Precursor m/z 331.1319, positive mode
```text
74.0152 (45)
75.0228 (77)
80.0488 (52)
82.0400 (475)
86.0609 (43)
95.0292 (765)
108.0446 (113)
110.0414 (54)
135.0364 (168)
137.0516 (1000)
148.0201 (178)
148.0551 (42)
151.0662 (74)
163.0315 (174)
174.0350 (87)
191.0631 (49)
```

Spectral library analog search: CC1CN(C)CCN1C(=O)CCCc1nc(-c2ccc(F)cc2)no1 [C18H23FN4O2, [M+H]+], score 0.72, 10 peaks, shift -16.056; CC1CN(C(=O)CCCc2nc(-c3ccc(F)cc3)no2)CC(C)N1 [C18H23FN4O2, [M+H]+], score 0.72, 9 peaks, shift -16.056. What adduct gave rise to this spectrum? [M+H]+. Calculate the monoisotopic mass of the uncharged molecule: 330.1241. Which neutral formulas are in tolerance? C15H15FN6O2 (+1.7 ppm), C15H18N6OS (-5.0 ppm), C10H21F2N4O4P (-6.7 ppm), C23H16F2 (+7.9 ppm); 64 CHNOPSFCl formulas within 10 ppm. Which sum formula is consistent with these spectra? C15H15FN6O2. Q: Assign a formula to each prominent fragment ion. 137.0516 C7H6FN2+, 95.0292 C6H4F+, 82.0400 C3H4N3+. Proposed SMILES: c1cc(F)ccc1-c1noc(CCCC(=O)NCc2c[nH]nn2)n1. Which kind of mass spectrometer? Bruker timsTOF Pro 2. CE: 60 eV. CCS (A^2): 174.8.
